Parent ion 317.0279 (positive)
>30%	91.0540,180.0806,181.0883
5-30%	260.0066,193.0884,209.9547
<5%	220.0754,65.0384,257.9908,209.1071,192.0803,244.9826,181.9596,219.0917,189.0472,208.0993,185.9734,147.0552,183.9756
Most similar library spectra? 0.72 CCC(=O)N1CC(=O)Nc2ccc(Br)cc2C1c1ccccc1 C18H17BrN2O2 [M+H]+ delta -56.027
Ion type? [M+H]+
Exact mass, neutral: 316.0211
From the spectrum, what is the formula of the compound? C15H13BrN2O
Interpreted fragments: 181.0883 C13H11N+; 180.0806 C13H10N+; 91.0540 C7H7+
Diagnostic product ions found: 91.0540 = benzyl/tropylium
Classification: Organic acids and derivatives > Carboxylic acids and derivatives > Amino acids, peptides, and analogues
Functional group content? lactam, secondary amine, benzene ring, aryl bromide
Propose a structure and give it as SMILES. C1(=O)CNC(c2ccccc2)c2cc(Br)ccc2N1
MS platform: Orbitrap ID-X
Energy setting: 60% (normalized)
